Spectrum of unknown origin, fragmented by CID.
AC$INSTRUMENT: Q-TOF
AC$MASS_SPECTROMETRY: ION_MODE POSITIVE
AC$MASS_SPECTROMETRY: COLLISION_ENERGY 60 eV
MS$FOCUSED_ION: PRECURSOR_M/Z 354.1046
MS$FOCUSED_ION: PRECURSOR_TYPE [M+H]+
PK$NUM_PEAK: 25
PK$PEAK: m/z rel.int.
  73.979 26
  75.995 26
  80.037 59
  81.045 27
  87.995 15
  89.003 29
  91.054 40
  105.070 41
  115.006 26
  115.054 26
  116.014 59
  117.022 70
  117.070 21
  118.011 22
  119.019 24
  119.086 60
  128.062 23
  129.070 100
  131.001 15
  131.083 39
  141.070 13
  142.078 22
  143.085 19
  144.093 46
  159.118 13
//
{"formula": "C16H20ClN3O2S", "smiles": "Cc1cc(C)cc(C2CCN(S(=O)(=O)c3c(Cl)cnn3C)C2)c1"}
